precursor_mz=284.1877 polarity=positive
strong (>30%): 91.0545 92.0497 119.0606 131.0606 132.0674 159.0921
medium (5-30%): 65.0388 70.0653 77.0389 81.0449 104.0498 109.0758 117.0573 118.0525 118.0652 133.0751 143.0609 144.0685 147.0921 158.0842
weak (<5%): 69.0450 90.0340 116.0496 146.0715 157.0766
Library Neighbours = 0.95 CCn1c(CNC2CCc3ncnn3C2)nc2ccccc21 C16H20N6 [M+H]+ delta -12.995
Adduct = [M+H]+
Formula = C16H21N5
Rdbe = 9
Smiles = CCn1c(CNC(C)Cn2cccn2)nc2ccccc21
Name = [(1-ethyl-1H-1,3-benzodiazol-2-yl)methyl][1-(1H-pyrazol-1-yl)propan-2-yl]amine
Instrument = Bruker timsTOF Pro 2
Collision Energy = 60 eV
Ccs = 164.8
